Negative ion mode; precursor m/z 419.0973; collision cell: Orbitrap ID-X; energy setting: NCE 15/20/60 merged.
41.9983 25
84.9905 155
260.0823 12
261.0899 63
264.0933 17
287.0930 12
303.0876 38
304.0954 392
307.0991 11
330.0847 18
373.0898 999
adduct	[M+HCOO]-
formula	C18H13F3N4O2
fragments	303.0876 C17H11N4O2-; 84.9905 CF3O-
diagnostic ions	41.9983 = cyanate
class	Pyrimidines and pyrimidine derivatives
smiles	NC(=O)c1cccc(-c2cc(Nc3ccc(OC(F)(F)F)cc3)ncn2)c1
name	GNF-2
